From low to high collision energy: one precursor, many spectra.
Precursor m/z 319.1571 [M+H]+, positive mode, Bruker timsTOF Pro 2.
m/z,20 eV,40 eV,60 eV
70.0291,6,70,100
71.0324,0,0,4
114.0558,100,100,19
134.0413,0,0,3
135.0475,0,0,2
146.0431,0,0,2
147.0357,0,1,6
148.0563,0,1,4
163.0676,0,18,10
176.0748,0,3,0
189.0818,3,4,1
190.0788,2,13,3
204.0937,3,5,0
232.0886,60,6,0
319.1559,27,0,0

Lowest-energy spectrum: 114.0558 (C5H8NO2+) on top. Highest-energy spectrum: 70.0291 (C3H4NO+) on top.
FRAGMENTS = 232.0886 C12H11FN3O+; 190.0788 C10H9FN3+; 163.0676 C9H8FN2+; 114.0558 C5H8NO2+; 70.0291 C3H4NO+
FORMULA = C16H19FN4O2
SMILES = N#Cc1c(F)cccc1N1CCN(C(=O)N2CCOCC2)CC1
